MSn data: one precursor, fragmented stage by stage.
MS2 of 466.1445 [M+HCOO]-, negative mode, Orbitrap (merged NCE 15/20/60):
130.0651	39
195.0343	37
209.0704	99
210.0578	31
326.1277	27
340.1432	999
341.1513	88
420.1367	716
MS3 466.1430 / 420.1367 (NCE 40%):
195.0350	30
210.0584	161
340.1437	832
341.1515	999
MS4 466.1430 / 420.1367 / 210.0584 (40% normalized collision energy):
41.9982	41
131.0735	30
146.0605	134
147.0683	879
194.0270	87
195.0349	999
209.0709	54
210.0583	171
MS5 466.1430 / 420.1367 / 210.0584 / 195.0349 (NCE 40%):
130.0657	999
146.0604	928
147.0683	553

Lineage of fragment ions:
C24H24N3O5S-, minus CH2O2 gives C23H22N3O3S-, minus C13H10N2O gives C10H12NO2S-, minus CH3 gives C9H9NO2S-
FORMULA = C23H23N3O3S
SMILES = CS(=O)(=O)N1CCCc2cc(C(=O)Nc3ccc(Cc4ccncc4)cc3)ccc21
